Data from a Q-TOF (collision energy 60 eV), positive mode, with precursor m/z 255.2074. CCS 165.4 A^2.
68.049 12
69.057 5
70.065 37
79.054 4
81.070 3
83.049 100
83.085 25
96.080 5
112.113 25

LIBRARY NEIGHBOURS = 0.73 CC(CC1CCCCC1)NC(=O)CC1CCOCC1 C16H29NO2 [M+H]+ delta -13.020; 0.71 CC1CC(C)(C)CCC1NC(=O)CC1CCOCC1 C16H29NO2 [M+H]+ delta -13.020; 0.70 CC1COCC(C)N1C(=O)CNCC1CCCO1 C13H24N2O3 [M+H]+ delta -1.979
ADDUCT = [M+H]+
FORMULA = C14H26N2O2
FRAGMENTS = 112.113 C7H14N+, 83.085 C6H11+, 83.049 C5H7O+, 70.065 C4H8N+, 68.049 C4H6N+
SMILES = CC1(C)CNCCC1NC(=O)CC1CCOCC1
